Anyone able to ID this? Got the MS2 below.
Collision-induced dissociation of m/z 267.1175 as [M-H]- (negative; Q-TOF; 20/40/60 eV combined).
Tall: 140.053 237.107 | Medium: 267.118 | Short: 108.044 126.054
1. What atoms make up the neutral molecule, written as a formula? C13H20N2O2S
2. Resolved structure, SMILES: CC(C)(C)c1ncc(C(=O)NC2(CCO)CC2)s1
